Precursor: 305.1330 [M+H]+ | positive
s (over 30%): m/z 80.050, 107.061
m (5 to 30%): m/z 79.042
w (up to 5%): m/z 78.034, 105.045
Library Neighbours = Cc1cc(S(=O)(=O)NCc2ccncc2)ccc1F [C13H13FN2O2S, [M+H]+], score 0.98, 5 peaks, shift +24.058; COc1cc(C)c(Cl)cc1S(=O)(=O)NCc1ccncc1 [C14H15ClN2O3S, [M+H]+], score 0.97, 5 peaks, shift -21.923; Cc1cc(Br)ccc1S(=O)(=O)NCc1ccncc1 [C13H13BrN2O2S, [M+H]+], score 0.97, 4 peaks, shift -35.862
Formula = C16H20N2O2S
Name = 4-(butan-2-yl)-N-[(pyridin-4-yl)methyl]benzene-1-sulfonamide
Smiles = CCC(C)c1ccc(S(=O)(=O)NCc2ccncc2)cc1
Instrument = Bruker timsTOF Pro 2
Collision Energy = 60 eV
Ccs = 183.4
